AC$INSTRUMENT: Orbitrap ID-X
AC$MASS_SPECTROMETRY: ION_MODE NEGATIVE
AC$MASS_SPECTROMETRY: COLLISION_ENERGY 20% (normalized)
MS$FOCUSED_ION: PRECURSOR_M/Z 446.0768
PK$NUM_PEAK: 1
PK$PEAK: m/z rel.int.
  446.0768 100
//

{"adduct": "[M-H]-", "candidate_formulas": "C21H22ClN3O2S2 (-0.3 ppm), C17H18ClF3N5O2P (+0.5 ppm), C12H22ClF4N3O6S (-3.0 ppm); 163 CHNOPSFCl formulas within 5 ppm", "formula": "C21H22ClN3O2S2", "precursor_ion": "C21H21ClN3O2S2-"}
